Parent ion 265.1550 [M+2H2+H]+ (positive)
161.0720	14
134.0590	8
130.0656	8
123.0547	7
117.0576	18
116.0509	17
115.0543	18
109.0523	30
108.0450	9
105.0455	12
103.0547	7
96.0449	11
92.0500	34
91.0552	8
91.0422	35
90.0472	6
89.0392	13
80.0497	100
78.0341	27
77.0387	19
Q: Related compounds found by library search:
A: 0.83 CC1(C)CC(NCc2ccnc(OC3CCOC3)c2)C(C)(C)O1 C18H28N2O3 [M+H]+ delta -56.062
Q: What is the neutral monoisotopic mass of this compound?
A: 260.1161
Q: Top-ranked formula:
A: C14H16N2O3
Q: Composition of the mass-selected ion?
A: C14H21N2O3+
Q: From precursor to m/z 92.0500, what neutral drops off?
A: C8H15NO3
Q: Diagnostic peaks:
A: 77.0387 = phenyl
Q: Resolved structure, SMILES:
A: C(=O)(OC)c1cccc(NCc2c(C)noc2C)c1
Q: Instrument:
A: Bruker timsTOF Pro 2
Q: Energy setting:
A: 60 eV
Q: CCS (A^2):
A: 171.4
